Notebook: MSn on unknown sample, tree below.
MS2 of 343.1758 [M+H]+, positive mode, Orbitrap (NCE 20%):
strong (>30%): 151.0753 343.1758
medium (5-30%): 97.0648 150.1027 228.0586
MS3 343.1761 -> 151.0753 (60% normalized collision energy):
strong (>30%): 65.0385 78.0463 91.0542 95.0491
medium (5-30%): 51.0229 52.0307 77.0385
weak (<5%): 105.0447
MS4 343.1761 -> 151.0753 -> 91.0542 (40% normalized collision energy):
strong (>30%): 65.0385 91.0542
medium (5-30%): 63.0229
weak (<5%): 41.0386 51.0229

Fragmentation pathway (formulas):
C18H23N4O3+ -(C9H12N4O)-> C9H11O2+ -(C2H4O2)-> C7H7+
Formula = C18H22N4O3
Smiles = COc1ccc(OC)c(CNC(=O)c2ccnc(N3CCCC3)n2)c1
